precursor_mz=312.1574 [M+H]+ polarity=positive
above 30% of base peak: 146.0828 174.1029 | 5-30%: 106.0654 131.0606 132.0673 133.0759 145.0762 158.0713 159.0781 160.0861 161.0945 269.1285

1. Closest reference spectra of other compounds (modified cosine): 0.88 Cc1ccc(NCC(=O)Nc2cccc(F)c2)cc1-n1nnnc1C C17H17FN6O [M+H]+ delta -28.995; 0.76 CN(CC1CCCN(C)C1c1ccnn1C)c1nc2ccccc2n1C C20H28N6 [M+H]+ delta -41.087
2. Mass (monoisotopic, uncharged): 311.1495
3. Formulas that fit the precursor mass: C17H20F3NO (+1.4 ppm), C15H17N7O (+2.1 ppm), C9H19F2N7O3 (-5.2 ppm); 31 CHNOPSFCl formulas within 10 ppm
4. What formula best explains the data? C15H17N7O
5. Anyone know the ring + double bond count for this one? 11
6. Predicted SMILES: Cc1ccc(NCc2noc(C3CC3)n2)cc1-n1nnnc1C
7. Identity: N-[(5-cyclopropyl-1,2,4-oxadiazol-3-yl)methyl]-4-methyl-3-(5-methyl-1H-1,2,3,4-tetrazol-1-yl)aniline
8. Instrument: Bruker timsTOF Pro 2
9. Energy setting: stepped 20/40/60 eV
10. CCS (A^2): 177.0
